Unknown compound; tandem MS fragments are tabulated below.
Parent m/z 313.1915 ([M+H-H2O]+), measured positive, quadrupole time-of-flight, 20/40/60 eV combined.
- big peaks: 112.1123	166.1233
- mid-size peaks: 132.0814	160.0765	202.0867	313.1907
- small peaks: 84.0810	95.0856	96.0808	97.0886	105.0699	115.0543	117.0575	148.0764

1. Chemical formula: C19H26N2O3
2. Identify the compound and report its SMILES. CC(C)(O)C1CCCN1C(=O)CCN1C(=O)CCc2ccccc21
